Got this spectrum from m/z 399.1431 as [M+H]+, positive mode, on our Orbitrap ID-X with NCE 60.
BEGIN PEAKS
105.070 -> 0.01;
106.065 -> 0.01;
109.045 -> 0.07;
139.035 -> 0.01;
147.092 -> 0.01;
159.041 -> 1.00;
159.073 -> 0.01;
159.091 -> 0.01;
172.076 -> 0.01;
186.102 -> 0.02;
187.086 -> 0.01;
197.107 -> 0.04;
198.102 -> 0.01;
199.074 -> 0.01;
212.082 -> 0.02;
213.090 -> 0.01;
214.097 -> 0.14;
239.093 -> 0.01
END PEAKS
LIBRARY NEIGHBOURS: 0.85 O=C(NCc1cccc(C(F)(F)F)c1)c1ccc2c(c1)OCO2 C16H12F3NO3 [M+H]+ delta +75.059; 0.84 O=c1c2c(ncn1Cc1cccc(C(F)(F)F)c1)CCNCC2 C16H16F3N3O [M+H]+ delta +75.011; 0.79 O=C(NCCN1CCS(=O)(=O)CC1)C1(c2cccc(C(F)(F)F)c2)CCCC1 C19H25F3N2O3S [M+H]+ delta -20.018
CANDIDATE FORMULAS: C21H17F3N4O (+0.9 ppm), C18H18F4N4O2 (-1.9 ppm), C11H15F5N10O (+2.0 ppm), C17H19N8O2P (-2.6 ppm), C18H30Cl2FO2P (+3.4 ppm); 83 CHNOPSFCl formulas within 5 ppm
FORMULA: C21H17F3N4O
PRECURSOR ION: C21H18F3N4O+
GROUPS: benzene ring; pyrazole; pyrimidine; trifluoromethyl
SMILES: Cc1ccc(-n2ncc3c(=O)n(Cc4cccc(C(F)(F)F)c4)cnc32)c(C)c1
